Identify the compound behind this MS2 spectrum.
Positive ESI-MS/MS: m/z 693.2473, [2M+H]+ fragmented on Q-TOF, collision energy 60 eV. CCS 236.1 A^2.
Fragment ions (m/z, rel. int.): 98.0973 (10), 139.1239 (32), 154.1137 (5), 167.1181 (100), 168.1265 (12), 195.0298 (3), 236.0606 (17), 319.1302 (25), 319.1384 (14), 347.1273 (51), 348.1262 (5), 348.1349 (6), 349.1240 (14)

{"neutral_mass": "346.1197", "precursor_ion": "C34H39Cl2N8O4+", "fragments": "347.1273 C17H20ClN4O2+, 167.1181 C9H15N2O+, 139.1239 C8H15N2+", "formula": "C17H19ClN4O2", "rdbe": "10", "groups": "lactam, tertiary amine, benzene ring, piperidine, piperazine, pyrimidine, aryl chloride", "smiles": "Clc1ccc2nc(CN3CC(=O)N4CCCCC4C3)[nH]c(=O)c2c1"}
